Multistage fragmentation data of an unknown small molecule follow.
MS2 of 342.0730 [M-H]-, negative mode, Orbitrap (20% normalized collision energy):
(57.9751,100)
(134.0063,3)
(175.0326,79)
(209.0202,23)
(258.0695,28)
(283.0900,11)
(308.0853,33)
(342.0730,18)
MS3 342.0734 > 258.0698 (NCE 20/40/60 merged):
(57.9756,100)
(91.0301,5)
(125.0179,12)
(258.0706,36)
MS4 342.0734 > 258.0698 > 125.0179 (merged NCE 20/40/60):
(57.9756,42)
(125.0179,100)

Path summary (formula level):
C17H16N3OS2- -(C4H4S)-> C13H12N3OS- -(C8H7NO)-> C5H5N2S-
formula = C17H17N3OS2
smiles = CC1=C(C(=O)Nc2ccccc2C)C(c2cccs2)NC(=S)N1
